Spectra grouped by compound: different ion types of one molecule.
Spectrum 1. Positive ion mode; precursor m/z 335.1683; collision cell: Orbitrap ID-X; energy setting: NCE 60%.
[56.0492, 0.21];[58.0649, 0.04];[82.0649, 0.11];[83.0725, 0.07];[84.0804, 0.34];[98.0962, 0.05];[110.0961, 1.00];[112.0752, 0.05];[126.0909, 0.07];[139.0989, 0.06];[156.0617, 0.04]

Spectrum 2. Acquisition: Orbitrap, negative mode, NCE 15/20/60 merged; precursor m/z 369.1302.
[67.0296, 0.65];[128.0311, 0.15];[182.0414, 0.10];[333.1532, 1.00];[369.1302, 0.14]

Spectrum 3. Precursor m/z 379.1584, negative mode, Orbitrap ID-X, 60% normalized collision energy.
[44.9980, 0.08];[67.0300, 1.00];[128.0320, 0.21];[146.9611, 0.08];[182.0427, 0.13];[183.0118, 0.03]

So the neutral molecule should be 334.1610 from 335.1683 as [M+H]+, 334.1608 from 369.1302 as [M+Cl]-, 334.1602 from 379.1584 as [M+HCOO]-.
FORMULA: C17H20F2N4O
FRAGMENTS: from the [M+HCOO]- precursor, 182.0427 C9H6F2NO-, 128.0320 C6H4F2N-, 67.0300 C3H3N2-
SMILES: CC(C(=O)Nc1ccc(F)c(F)c1)N1CCCC(n2cccn2)C1
